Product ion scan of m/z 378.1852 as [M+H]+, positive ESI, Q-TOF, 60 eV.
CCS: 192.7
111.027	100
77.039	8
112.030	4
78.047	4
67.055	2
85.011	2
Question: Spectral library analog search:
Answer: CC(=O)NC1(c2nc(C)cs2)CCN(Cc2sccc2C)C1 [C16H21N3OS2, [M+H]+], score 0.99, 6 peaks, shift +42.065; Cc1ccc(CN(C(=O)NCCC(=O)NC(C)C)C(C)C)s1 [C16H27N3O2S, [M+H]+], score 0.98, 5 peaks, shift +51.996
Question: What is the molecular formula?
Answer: C19H27N3O3S
Question: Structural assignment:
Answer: C1COC(c2noc(C3(OCC)CCN(Cc4sccc4C)CC3)n2)C1
